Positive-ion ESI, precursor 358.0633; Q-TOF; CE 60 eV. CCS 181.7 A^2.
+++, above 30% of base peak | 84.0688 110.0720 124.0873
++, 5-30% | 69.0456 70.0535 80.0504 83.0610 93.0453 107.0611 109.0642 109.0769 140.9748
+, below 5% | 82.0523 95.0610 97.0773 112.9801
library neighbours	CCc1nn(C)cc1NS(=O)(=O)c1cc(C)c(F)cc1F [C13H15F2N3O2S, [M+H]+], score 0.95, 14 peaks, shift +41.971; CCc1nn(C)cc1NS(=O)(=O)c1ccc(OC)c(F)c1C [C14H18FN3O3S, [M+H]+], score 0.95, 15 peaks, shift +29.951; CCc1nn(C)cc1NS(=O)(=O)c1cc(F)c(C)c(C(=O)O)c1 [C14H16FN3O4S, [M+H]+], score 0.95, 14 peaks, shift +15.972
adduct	[M+H]+
formula	C14H16ClN3O4S
fragments	124.0873 C6H10N3+; 110.0720 C5H8N3+; 109.0642 C7H9O+; 107.0611 C6H7N2+; 83.0610 C4H7N2+
smiles	CCc1nn(C)cc1NS(=O)(=O)c1cc2c(cc1Cl)OCCO2
